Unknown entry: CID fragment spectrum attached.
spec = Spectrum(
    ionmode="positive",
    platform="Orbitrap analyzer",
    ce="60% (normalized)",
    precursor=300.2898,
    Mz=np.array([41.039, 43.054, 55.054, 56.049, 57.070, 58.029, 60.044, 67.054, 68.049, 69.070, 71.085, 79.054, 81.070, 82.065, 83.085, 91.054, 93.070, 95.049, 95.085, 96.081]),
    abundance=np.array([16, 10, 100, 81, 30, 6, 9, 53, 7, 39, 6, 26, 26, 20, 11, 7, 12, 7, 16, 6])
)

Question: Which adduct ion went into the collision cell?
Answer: [M+H]+
Question: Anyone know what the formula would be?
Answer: C18H37NO2
Question: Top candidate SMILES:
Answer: CCCCCCCCCCCCCC=CC(O)C(N)CO
Question: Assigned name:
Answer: sphingosine
Question: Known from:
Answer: Homo sapiens
